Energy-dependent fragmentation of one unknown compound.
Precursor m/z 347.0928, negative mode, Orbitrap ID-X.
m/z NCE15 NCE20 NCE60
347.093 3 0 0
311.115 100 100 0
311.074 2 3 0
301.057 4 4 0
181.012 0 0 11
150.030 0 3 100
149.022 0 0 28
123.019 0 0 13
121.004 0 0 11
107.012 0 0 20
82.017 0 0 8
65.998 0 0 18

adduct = [M+Cl]-
formula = C16H16N4O3
smiles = CCc1ccc(NC(=O)Cn2cnc3onc(C)c3c2=O)cc1
name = N-(4-ETHYLPHENYL)-2-{3-METHYL-4-OXO-4H,5H-[1,2]OXAZOLO[5,4-D]PYRIMIDIN-5-YL}ACETAMIDE
